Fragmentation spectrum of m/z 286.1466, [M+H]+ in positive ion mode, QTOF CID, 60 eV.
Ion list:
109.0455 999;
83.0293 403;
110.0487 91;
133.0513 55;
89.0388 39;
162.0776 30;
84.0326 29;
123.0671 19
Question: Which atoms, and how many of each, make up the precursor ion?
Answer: C15H17FN5+
Question: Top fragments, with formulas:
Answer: 133.0513 C6H5N4+; 109.0455 C7H6F+; 89.0388 C7H5+
Question: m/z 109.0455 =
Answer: C7H6F+
Question: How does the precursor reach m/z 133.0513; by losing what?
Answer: C9H12FN
Question: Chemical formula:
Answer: C15H16FN5
Question: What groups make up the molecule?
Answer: aniline nitrogen, benzene ring, pyrazole, pyrimidine, aryl fluoride
Question: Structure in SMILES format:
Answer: CCN(Cc1cccc(F)c1)c1ncnc2c1cnn2C
